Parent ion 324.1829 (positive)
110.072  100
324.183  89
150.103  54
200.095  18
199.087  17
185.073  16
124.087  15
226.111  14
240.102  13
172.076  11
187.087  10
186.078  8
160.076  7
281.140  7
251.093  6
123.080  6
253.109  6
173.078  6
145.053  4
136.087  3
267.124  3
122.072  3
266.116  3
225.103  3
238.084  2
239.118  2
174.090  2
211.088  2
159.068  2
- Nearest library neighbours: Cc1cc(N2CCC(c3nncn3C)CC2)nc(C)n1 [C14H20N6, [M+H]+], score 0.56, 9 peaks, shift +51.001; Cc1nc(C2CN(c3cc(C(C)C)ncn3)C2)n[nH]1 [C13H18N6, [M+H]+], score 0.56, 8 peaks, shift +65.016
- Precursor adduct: [M+H]+
- From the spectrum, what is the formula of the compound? C18H21N5O
- Which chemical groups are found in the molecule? methoxy, benzene ring, pyridine, piperidine
- Suggested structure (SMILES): COc1cccc2c(N3CCC(c4nncn4C)CC3)ccnc12
- Instrument: Bruker timsTOF Pro 2
- Energy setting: 40 eV
- CCS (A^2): 174.6
